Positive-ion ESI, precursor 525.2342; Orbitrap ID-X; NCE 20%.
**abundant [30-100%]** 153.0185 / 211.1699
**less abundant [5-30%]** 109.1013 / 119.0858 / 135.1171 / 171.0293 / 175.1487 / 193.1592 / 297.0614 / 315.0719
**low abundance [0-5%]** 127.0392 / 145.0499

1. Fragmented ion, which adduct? [M+H]+
2. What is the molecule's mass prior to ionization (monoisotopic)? 524.2258
3. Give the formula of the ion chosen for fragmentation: C26H37O11+
4. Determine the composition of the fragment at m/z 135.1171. C10H15+
5. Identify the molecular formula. C26H36O11
6. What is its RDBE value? 9
7. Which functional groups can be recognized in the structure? ester; ketone; phenol; alcohol; glycoside; benzene ring
8. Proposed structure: CC1=CC(=O)CC(C)(C)C1CCC(C)OC1OC(COC(=O)c2cc(O)c(O)c(O)c2)C(O)C(O)C1O
